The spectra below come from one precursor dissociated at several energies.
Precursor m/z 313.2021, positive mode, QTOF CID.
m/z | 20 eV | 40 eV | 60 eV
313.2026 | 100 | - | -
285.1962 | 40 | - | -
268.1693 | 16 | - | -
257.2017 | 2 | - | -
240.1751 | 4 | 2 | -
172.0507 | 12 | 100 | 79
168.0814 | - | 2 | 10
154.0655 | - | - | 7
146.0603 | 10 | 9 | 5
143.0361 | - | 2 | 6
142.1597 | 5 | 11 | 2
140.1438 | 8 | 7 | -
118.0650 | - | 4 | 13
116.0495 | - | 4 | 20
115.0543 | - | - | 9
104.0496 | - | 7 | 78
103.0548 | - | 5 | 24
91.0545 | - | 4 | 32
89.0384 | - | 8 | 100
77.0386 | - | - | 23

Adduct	[M+H]+
Fragments	172.0507 C9H6N3O+, 142.1597 C9H20N+, 104.0496 C7H6N+, 77.0386 C6H5+
Formula	C18H24N4O
Name	3-(2-methylpropyl)-1-(5-phenyl-1H-1,2,3-triazole-4-carbonyl)piperidine
Smiles	CC(C)CC1CCCN(C(=O)c2nn[nH]c2-c2ccccc2)C1
